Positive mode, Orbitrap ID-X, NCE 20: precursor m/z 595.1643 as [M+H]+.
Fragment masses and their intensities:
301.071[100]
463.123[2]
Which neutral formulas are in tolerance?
C24H34Cl2F2N6OS2 (-1.8 ppm), C22H37Cl2FN2O9S (-1.8 ppm), C19H37Cl2N6O7PS (+1.9 ppm), C27H30O15 (-2.4 ppm), C20H37ClF5N2O4PS2 (+4.9 ppm); 452 CHNOPSFCl formulas within 5 ppm
Which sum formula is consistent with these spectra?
C27H30O15
Major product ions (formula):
301.071 C16H13O6+
Which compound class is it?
Phenylpropanoids and polyketides / Flavonoids
Metabolite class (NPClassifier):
Shikimates and Phenylpropanoids / Flavonoids
Assigned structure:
COc1cc(-c2cc(=O)c3c(O)cc(OC4OC(CO)C(O)C(O)C4OC4OCC(O)(CO)C4O)cc3o2)ccc1O
Title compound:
3'-Methoxyapiin
Which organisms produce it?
Apium graveolens
